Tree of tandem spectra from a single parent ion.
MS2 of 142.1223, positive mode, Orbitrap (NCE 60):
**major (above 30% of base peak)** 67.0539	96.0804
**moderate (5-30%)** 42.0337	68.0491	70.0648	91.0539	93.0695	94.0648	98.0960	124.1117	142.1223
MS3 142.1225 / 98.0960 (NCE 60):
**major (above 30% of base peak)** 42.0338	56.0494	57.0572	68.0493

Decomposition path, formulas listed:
C8H16NO+, minus C2H4O gives C6H12N+
Adduct: [M+H]+
Formula: C8H15NO
Class: Tropane alkaloids
Np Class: Alkaloids / Ornithine alkaloids / Tropane alkaloids
Smiles: CN1C2CCC1CC(O)C2
Name: Tropine
Main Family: Solanaceae
